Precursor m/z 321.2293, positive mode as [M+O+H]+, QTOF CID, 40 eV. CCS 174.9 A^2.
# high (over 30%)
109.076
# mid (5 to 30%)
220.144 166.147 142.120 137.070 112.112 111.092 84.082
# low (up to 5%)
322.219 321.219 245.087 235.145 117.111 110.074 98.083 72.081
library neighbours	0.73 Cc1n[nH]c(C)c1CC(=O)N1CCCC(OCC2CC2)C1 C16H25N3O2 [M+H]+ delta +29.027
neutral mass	304.2263
formula	C17H28N4O
precursor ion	C17H29N4O2+
groups	amide; tertiary amine; pyrazole
smiles	C1CN(CC2CCC2)CCCN1C(=O)Cc1c(C)n[nH]c1C
name	1-[4-(cyclobutylmethyl)-1,4-diazepan-1-yl]-2-(3,5-dimethyl-1H-pyrazol-4-yl)ethan-1-one
